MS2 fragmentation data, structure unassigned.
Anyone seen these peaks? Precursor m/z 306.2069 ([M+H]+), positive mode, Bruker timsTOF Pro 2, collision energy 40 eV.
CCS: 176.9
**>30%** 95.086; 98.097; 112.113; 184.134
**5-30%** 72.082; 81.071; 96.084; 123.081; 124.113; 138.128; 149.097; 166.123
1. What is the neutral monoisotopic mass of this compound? 305.1991
2. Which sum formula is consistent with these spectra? C18H27NO3
3. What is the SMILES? C1CCN(CCOc2cc(C)ccc2C)CCC1CC(=O)O
